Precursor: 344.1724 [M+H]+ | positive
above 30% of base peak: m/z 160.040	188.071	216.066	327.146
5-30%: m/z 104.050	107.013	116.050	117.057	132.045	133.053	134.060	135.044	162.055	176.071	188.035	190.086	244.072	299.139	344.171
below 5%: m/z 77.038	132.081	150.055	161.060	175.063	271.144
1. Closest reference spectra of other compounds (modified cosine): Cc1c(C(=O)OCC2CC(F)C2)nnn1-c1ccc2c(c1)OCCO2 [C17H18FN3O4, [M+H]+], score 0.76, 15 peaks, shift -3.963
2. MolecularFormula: C17H21N5O3
3. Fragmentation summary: 327.146 C17H19N4O3+, 244.072 C12H10N3O3+, 135.044 C8H7O2+, 107.013 C6H3O2+, 77.038 C6H5+
4. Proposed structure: Cc1c(C(=O)NCC(N)C2CC2)nnn1-c1ccc2c(c1)OCCO2
5. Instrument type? Bruker timsTOF Pro 2
6. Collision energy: 20/40/60 eV combined
7. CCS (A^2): 193.4
